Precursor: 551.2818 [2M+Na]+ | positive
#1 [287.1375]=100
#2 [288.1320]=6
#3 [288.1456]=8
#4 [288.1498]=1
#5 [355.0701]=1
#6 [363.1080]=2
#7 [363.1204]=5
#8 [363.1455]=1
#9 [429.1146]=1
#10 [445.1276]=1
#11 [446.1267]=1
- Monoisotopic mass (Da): 264.1474
- Formula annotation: C14H20N2O3
- What's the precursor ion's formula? C28H40N4NaO6+
- Main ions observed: 287.1375 C14H20N2NaO3+
- MS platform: Bruker timsTOF Pro 2
- Energy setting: 20 eV
- Collision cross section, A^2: 235.0
